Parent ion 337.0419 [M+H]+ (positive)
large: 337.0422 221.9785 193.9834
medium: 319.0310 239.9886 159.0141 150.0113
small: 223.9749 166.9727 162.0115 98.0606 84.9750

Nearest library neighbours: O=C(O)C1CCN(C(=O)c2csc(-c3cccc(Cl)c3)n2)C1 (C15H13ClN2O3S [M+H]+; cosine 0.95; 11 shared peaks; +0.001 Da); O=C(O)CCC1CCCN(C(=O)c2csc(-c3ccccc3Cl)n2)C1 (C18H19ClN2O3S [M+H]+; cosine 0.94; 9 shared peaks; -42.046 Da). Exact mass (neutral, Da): 336.0335. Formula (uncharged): C15H13ClN2O3S. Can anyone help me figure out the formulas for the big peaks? 221.9785 C10H5ClNOS+; 193.9834 C9H5ClNS+; 159.0141 C9H5NS+. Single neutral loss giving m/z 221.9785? C5H9NO2. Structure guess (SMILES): O=C(O)C1CCN(C(=O)c2csc(-c3ccccc3Cl)n2)C1. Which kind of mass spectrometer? Bruker timsTOF Pro 2. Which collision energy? 20/40/60 eV combined. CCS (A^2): 172.7.
